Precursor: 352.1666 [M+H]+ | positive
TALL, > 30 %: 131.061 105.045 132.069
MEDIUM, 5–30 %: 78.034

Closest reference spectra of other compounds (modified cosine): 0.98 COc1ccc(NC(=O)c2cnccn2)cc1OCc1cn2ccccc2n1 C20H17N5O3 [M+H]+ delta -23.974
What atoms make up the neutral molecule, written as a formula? C20H21N3O3
Proposed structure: COc1ccc(NC(=O)C2CCC2)cc1OCc1cn2ccccc2n1
Can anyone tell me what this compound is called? N-[3-({imidazo[1,2-a]pyridin-2-yl}methoxy)-4-methoxyphenyl]cyclobutanecarboxamide
Instrument: Bruker timsTOF Pro 2
Energy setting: 60 eV
